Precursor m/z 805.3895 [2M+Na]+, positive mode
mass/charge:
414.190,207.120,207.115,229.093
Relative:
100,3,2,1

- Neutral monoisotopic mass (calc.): 391.2008
- What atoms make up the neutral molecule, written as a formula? C22H25N5O2
- SMILES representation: CCn1ccnc1C1OCCCC1C(=O)Nc1cc(C)nc(-c2ccccc2)n1
- Instrument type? Bruker timsTOF Pro 2
- CE: 20/40/60 eV combined
- CCS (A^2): 280.5
